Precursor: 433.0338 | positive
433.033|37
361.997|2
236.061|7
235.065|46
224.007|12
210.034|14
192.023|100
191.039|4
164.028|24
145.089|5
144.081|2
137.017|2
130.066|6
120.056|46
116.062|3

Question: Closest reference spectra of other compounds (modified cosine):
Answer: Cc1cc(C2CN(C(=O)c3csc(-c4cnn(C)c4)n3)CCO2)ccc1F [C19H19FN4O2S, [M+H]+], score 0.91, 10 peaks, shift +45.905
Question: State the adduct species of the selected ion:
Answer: [M+H]+
Question: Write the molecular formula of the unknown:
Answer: C18H17BrN4O2S
Question: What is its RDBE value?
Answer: 12
Question: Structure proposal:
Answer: Cn1cc(-c2nc(C(=O)N3CCOC(c4ccc(Br)cc4)C3)cs2)cn1
Question: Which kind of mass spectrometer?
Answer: Bruker timsTOF Pro 2
Question: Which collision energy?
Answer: 20/40/60 eV combined
Question: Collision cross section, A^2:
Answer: 197.1
